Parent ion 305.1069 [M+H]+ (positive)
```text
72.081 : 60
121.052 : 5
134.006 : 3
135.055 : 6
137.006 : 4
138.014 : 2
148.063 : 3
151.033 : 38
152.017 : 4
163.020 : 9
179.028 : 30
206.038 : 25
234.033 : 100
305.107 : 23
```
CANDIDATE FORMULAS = C14H16N4O2S (+0.7 ppm), C9H19F2N2O5P (-1.1 ppm), C13H18ClFN2O3 (+2.1 ppm), C11H14F6N2O (-4.6 ppm), C8H19Cl2FN6O (+4.9 ppm); 25 CHNOPSFCl formulas within 5 ppm
FORMULA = C14H16N4O2S
FRAGMENTS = 234.033 C10H8N3O2S+, 206.038 C9H8N3OS+, 121.052 C7H7NO+, 72.081 C4H10N+
NEUTRAL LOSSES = C4H9N (pyrrolidine) to 234.033
SMILES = Cc1ccc(C(c2sc3ncnn3c2O)N2CCCC2)o1
INSTRUMENT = Orbitrap ID-X
COLLISION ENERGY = merged NCE 15/20/30/60
